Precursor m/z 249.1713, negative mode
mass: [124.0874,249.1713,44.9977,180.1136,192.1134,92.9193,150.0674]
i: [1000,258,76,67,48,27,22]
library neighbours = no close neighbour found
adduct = [M-H]-
candidate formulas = C12H26O5 (+2.2 ppm), C13H22N4O (-3.1 ppm)
formula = C13H22N4O
fragments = 192.1134 C10H14N3O-; 180.1136 C9H14N3O-; 124.0874 C6H10N3-
rdbe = 5
smiles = CC(C)c1cc(NC(=O)C2(C)CCCNC2)n[nH]1
instrument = Orbitrap ID-X
collision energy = NCE 45%
